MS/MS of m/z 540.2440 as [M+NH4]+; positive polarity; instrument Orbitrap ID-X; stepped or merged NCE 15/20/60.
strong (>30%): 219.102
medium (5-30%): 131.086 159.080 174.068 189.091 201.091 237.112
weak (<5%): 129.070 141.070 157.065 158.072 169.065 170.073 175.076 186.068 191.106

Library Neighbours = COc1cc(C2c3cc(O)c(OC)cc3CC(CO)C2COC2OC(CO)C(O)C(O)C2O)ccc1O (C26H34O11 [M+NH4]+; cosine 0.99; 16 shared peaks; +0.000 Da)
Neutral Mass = 522.2101
Candidate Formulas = C26H34O11 (+0.1 ppm), C27H38O6S2 (-1.5 ppm), C21H35ClN4O9 (+1.8 ppm); 194 CHNOPSFCl formulas within 5 ppm
Formula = C26H34O11
Precursor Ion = C26H38NO11+
Fragments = 237.112 C13H17O4+; 219.102 C13H15O3+; 201.091 C13H13O2+; 189.091 C12H13O2+; 174.068 C11H10O2+; 159.080 C11H11O+; 157.065 C11H9O+; 129.070 C10H9+
Rdbe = 10
Smiles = COc1cc(C2c3cc(O)c(OC)cc3CC(COC3OC(CO)C(O)C(O)C3O)C2CO)ccc1O
